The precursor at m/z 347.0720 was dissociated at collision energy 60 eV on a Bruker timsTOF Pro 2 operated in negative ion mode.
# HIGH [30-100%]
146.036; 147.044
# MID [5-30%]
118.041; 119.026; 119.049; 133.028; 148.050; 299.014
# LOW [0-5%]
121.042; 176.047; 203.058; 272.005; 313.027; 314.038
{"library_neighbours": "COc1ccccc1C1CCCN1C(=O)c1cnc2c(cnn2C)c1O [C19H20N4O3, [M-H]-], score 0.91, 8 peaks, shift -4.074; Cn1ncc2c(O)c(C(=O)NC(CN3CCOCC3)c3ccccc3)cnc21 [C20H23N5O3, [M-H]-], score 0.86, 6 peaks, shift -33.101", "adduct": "[M-H]-", "formula": "C16H14ClFN4O2", "name": "N-[(4-chloro-3-fluorophenyl)methyl]-4-hydroxy-N,1-dimethyl-1H-pyrazolo[3,4-b]pyridine-5-carboxamide", "smiles": "CN(Cc1ccc(Cl)c(F)c1)C(=O)c1cnc2c(cnn2C)c1O"}
